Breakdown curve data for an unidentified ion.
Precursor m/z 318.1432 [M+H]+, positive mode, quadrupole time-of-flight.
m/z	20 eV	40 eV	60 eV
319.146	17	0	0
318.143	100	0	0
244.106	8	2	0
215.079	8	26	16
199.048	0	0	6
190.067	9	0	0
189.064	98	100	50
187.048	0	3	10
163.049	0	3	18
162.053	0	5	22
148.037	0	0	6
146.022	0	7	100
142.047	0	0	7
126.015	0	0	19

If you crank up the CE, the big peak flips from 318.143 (C14H19F3N3O2+) to 146.022 (C6H3F3N+).
Exercise: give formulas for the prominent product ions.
215.079 C10H10F3N2+, 189.064 C8H8F3N2+, 187.048 C8H6F3N2+, 146.022 C6H3F3N+, 126.015 C6H2F2N+
Write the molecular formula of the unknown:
C14H18F3N3O2
Best-matching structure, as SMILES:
C1CN(c2ccc(C(F)(F)F)cn2)CCN1CC(=O)OCC
